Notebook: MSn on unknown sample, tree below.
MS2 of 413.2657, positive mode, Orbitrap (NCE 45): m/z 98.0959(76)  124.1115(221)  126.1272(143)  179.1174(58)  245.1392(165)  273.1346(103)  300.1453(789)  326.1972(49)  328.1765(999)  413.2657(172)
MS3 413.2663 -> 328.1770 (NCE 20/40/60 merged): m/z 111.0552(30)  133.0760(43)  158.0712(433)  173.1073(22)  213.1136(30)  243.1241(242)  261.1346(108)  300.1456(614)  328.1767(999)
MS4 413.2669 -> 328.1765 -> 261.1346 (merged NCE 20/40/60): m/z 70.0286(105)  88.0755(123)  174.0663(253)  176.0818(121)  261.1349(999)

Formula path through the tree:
C22H33N6O2+ -(C5H11N)-> C17H22N5O2+
adduct	[M+H]+
formula	C22H32N6O2
smiles	Cc1cc(C)c2c(N3CCOCC3)nc(C(=O)NCCCN3CCCCC3)nc2n1
